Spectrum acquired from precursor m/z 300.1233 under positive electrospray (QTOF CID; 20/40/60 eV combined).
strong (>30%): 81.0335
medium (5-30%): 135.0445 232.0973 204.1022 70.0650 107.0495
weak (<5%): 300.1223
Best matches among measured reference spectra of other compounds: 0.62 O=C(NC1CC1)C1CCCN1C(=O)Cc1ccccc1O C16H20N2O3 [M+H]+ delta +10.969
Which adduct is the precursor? [M+H]+
Neutral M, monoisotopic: 299.1158
Assigned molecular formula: C17H17NO4
Suggested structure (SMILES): O=C(C1COc2ccccc2O1)N(Cc1ccco1)C1CC1
